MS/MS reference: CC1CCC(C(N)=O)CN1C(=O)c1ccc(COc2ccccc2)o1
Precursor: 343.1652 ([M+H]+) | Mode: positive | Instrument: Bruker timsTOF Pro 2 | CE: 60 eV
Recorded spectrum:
-----
80.0255  222
81.0333  999
108.0207  211
115.0545  320
117.0701  201
127.0547  227
128.0615  146
145.0650  204
-----
